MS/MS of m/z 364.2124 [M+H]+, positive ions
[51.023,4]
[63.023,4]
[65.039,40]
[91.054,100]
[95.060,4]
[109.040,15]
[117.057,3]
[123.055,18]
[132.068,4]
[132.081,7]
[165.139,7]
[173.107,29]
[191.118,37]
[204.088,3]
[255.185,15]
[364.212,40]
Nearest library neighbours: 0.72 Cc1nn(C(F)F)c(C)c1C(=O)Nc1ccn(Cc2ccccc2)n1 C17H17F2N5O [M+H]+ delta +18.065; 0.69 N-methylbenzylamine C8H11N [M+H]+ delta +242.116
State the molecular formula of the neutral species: C21H25N5O
What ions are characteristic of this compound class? 91.054 = benzyl/tropylium
Groups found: amide, benzene ring, pyrazole
Propose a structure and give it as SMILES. Cn1cc(C(=O)Nc2cnn(Cc3ccccc3)c2)c(C2CCCCC2)n1
Which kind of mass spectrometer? Orbitrap ID-X, MSn scans merged into one pseudo-MS2
Energy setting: NCE 20/30/40/45/60 merged
